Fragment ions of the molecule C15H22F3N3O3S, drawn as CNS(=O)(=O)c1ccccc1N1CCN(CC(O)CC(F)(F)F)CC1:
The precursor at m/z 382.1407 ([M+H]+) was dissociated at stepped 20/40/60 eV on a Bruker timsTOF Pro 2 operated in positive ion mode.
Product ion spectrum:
tall (above 30% of base peak): 382.1414 [C15H23F3N3O3S+] | medium (5-30%): 132.0795 [C9H10N+] 136.0221 [C7H6NS+] 150.0377 [C8H8NS+] 162.0377 203.0642 333.0882 [C14H16F3N2O2S+] 351.0986 [C14H18F3N2O3S+]
CCS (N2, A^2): 178.6
